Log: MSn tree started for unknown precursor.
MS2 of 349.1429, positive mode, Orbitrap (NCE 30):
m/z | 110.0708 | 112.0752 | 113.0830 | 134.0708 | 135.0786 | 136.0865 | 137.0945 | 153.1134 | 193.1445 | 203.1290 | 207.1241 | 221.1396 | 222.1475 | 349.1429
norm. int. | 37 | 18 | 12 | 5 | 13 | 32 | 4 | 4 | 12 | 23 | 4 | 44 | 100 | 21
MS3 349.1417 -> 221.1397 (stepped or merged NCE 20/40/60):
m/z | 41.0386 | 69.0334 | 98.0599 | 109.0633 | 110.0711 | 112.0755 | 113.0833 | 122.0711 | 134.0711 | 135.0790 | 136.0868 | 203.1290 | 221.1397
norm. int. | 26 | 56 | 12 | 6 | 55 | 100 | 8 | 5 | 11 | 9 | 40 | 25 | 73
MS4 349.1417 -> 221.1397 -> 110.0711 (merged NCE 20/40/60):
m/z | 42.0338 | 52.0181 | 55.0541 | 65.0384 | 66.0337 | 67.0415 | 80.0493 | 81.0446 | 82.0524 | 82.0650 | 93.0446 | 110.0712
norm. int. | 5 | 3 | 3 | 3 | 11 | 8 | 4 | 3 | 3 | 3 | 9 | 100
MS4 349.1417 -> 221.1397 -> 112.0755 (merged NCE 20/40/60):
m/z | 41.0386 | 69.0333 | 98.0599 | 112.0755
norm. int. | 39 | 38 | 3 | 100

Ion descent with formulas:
C17H22ClN4O2+ -(C6H5ClO)-> C11H17N4O+ -(C6H9NO)-> C5H8N3+
C17H22ClN4O2+ -(C6H5ClO)-> C11H17N4O+ -(C5H7N3)-> C6H10NO+
Question: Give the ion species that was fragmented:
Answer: [M+H]+
Question: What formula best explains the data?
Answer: C17H21ClN4O2
Question: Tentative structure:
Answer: Cc1ccc(NCCNC(=O)C(C)(C)Oc2ccc(Cl)cc2)nn1
